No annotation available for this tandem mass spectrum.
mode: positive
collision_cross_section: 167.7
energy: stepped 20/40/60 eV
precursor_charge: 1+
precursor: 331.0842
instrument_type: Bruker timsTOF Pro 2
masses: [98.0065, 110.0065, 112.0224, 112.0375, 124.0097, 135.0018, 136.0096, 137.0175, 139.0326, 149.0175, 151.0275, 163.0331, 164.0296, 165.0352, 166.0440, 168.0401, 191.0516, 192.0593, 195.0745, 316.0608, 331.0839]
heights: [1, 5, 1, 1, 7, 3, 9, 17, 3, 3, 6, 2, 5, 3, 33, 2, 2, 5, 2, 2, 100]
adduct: [M+H]+
neutral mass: 330.0762
precursor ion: C13H14F3N4OS+
fragments: 192.0593 C9H10N3S+
formula: C13H13F3N4OS
rdbe: 8
groups: lactam, aniline nitrogen, thiophene, pyrimidine, trifluoromethyl
name: 3-[methyl({thieno[3,2-d]pyrimidin-4-yl})amino]-1-(2,2,2-trifluoroethyl)pyrrolidin-2-one
smiles: CN(c1ncnc2ccsc12)C1CCN(CC(F)(F)F)C1=O
